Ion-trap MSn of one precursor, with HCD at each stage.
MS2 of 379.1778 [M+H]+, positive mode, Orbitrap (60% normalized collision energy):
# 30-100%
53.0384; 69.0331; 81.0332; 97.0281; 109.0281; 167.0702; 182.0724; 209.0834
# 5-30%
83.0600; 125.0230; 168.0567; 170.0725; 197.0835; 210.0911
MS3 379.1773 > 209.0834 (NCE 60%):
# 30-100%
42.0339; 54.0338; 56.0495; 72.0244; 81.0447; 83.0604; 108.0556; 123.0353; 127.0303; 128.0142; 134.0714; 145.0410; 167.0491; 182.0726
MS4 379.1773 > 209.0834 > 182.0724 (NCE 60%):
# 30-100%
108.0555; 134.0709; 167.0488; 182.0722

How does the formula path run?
C18H24FN4O4+ -(C9H14O3)-> C9H10FN4O+ -(CHN)-> C8H9FN3O+
Q: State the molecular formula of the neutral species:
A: C18H23FN4O4
Q: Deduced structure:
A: Cc1nc(N2CCN(C(=O)c3ccc(COC(C)C)o3)CC2)[nH]c(=O)c1F
Q: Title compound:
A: 5-fluoro-6-methyl-2-(4-{5-[(propan-2-yloxy)methyl]furan-2-carbonyl}piperazin-1-yl)-3,4-dihydropyrimidin-4-one
